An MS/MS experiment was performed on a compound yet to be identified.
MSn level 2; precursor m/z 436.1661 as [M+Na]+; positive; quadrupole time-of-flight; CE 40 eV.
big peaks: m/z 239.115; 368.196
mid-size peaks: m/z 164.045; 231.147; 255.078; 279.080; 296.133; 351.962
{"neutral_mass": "413.1773", "precursor_ion": "C22H27N3NaO3S+", "formula": "C22H27N3O3S", "rdbe": "11", "name": "4-[1-(1-methanesulfonyl-2,3,4,5-tetrahydro-1H-1,4-benzodiazepine-4-carbonyl)cyclopropyl]-N,N-dimethylaniline", "smiles": "CN(C)c1ccc(C2(C(=O)N3CCN(S(C)(=O)=O)c4ccccc4C3)CC2)cc1"}
